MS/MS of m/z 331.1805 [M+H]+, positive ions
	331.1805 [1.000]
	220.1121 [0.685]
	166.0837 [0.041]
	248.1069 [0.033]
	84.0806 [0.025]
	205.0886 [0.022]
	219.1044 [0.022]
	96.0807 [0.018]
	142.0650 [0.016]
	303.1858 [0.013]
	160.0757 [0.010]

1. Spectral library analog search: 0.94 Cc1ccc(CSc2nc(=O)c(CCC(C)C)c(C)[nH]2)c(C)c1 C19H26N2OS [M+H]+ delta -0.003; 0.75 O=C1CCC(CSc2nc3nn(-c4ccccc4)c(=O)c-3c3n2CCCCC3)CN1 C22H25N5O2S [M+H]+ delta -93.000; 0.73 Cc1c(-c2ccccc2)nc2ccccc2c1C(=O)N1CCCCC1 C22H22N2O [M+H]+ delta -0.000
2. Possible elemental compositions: C22H22N2O (0.0 ppm), C16H27ClF4 (-1.6 ppm), C12H28F2N4S2 (+2.7 ppm); 18 CHNOPSFCl formulas within 5 ppm
3. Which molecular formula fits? C22H22N2O
4. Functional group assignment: amide, benzene ring, pyridine, piperidine
5. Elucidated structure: Cc1ccc2nc(-c3ccccc3)cc(C(=O)N3CCCCC3)c2c1
6. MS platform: Orbitrap ID-X
7. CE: NCE 20/60 merged
